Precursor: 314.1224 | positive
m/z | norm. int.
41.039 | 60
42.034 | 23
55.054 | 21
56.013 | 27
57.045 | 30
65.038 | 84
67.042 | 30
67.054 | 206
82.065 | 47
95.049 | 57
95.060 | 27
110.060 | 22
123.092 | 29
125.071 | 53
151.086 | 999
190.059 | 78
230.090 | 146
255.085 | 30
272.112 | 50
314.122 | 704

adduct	[M+H]+
formula	C13H14F3N5O
precursor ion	C13H15F3N5O+
fragments	230.090 C10H11F3N3+; 151.086 C8H11N2O+; 67.054 C5H7+
groups	piperidine; pyrimidine; trifluoromethyl
smiles	Cc1nnc(C2CCCN(c3nccc(C(F)(F)F)n3)C2)o1
instrument	Orbitrap ID-X, MSn scans merged into one pseudo-MS2
collision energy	merged NCE 20/40/45/60
